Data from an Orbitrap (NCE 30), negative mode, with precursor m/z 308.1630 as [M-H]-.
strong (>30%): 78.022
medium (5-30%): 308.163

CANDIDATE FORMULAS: C16H19N7 (+0.3 ppm), C18H22F3N (-0.5 ppm), C8H20F5N7 (+0.8 ppm), C15H23F4NO (-4.2 ppm), C15H23N3O4 (+4.6 ppm); 11 CHNOPSFCl formulas within 5 ppm
FORMULA: C16H19N7
SMILES: C1CC(Nc2ccc3nnnn3n2)CCN1Cc1ccccc1
